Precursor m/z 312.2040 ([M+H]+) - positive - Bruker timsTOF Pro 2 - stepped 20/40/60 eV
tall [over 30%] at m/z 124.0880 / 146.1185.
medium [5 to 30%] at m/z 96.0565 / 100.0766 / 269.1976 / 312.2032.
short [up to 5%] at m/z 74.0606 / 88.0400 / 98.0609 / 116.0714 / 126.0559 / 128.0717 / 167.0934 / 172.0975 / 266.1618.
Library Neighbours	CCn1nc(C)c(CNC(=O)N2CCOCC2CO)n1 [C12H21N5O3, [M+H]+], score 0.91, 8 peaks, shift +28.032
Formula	C14H25N5O3
Smiles	CCOCC1CN(C(=O)NCc2nn(CC)nc2C)CCO1
Name	2-(ethoxymethyl)-N-[(2-ethyl-5-methyl-2H-1,2,3-triazol-4-yl)methyl]morpholine-4-carboxamide
